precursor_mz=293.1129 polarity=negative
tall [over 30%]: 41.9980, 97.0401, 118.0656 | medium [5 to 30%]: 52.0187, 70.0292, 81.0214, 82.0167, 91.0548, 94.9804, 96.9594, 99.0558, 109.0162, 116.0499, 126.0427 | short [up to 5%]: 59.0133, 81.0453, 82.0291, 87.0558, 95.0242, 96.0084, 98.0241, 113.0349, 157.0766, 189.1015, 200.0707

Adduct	[M-H]-
Neutral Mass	294.1216
Formula	C14H18N2O5
Fragments	118.0656 C8H8N-; 97.0401 C4H5N2O-; 81.0214 C4H3NO-; 70.0292 C3H4NO-; 41.9980 CNO-
Diagnostic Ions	41.9980 = cyanate
Rdbe	7
Name	aspartame
Smiles	COC(=O)C(Cc1ccccc1)NC(=O)C(N)CC(=O)O
Instrument	Orbitrap ID-X
Collision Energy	60% (normalized)
